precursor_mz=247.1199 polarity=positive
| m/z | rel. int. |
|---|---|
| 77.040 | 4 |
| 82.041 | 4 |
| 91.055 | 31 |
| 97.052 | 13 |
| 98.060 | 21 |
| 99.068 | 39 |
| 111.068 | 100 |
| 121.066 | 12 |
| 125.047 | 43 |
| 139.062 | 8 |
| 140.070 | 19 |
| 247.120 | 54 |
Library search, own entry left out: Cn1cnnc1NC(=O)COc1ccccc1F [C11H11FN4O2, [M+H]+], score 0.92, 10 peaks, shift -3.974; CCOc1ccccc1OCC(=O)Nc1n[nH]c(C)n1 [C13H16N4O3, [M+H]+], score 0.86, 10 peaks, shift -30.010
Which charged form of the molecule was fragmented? [M+H]+
Anyone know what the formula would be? C12H14N4O2
Diagnostic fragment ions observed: 77.040 = phenyl
Any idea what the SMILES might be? Cc1ccc(OCC(=O)Nc2nncn2C)cc1
MS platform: Bruker timsTOF Pro 2
Energy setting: stepped 20/40/60 eV
